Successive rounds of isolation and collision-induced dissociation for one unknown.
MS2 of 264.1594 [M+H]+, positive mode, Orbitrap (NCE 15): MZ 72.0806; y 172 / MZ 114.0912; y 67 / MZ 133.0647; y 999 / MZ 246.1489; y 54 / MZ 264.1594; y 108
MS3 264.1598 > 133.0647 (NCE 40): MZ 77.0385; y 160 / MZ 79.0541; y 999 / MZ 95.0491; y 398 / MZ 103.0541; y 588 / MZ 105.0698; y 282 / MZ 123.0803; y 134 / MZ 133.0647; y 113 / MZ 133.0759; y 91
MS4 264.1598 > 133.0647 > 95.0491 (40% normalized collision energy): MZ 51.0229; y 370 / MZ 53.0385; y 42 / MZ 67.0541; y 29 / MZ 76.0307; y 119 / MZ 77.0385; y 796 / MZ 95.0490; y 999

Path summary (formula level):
C15H22NO3+ -(C6H13NO2)-> C9H9O+ -(C3H2)-> C6H7O+
FORMULA: C15H21NO3
SMILES: C(CC(=O)O)N(C(=O)c1ccc(CC)cc1)C(C)C
